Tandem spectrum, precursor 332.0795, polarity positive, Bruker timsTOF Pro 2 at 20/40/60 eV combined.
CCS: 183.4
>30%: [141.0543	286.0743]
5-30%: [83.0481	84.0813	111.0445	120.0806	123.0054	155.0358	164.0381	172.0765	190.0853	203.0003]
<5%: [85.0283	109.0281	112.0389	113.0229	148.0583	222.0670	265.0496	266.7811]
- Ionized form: [M+H]+
- What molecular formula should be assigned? C13H17NO7S
- Structure, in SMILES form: COC(=O)c1cc(S(=O)(=O)N2CCCCC2C(=O)O)oc1C
- Title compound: (2R)-1-{[4-(methoxycarbonyl)-5-methylfuran-2-yl]sulfonyl}piperidine-2-carboxylic acid
